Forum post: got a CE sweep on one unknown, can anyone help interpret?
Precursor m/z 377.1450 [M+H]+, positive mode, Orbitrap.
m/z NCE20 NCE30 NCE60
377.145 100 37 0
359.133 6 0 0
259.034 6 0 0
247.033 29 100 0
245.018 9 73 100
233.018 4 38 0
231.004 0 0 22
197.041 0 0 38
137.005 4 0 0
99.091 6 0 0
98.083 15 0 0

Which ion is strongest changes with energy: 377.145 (C20H26ClN2OS+) at the low end, 245.018 (C14H10ClS+) at the high end.
Identify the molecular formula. C20H25ClN2OS. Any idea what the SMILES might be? CC(O)c1cc(Cl)ccc1Sc1ccccc1CN1CCN(C)CC1. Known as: 1-[5-chloro-2-({2-[(4-methyl-1-piperazinyl)methyl]phenyl}sulfanyl)phenyl]ethanol.
